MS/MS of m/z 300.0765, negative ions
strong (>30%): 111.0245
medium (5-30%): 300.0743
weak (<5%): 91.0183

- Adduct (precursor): [M-H]-
- Which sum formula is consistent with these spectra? C13H11F4N3O
- Which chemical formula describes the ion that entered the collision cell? C13H10F4N3O-
- Fragmentation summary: 91.0183 C6H3O-
- Anyone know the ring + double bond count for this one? 8
- Proposed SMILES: Fc1ccc(OCCNc2cc(C(F)(F)F)ncn2)cc1
- Compound: N-[2-(4-fluorophenoxy)ethyl]-6-(trifluoromethyl)pyrimidin-4-amine
- Instrument: Orbitrap ID-X
- Collision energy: merged NCE 15/20/60
